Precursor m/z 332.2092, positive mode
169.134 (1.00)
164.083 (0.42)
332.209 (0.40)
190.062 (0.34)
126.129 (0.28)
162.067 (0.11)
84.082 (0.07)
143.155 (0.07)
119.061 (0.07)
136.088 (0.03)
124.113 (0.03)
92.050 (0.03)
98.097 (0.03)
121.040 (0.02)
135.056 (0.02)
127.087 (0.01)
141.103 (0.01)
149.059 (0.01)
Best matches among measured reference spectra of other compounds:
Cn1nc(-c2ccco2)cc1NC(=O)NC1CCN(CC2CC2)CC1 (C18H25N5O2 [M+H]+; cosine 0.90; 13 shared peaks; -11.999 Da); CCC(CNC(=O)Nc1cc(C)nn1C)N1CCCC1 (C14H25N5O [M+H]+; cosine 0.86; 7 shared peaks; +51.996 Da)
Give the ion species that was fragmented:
[M+H]+
Formulas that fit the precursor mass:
C15H30N3O3P (-1.7 ppm), C17H25N5O2 (+3.3 ppm), C17H33NOS2 (+4.7 ppm); 16 CHNOPSFCl formulas within 10 ppm
Neutral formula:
C17H25N5O2
Marker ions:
84.082 = tetrahydropyridinium (piperidine type)
Enter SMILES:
CCCN1CCC(NC(=O)Nc2cc(-c3ccco3)nn2C)CC1
Which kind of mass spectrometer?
Bruker timsTOF Pro 2
Which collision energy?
20/40/60 eV combined
Collision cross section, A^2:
186.5
